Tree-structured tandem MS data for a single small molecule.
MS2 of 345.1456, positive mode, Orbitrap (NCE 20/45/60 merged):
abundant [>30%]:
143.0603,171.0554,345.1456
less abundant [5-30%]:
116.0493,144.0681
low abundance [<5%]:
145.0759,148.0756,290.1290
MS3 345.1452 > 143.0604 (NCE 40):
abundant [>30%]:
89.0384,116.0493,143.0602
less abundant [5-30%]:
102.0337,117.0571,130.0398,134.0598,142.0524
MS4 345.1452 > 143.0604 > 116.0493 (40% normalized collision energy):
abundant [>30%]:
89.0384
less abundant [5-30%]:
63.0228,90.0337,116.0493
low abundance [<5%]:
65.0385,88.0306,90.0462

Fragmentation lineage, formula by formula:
C19H17N6O+ -(C10H10N4O)-> C9H7N2+ -(CHN)-> C8H6N+
{"adduct": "[M+H]+", "formula": "C19H16N6O", "smiles": "Cc1nc(-c2cccc(NC(=O)c3ccc(-n4ccnc4)cc3)c2)n[nH]1"}
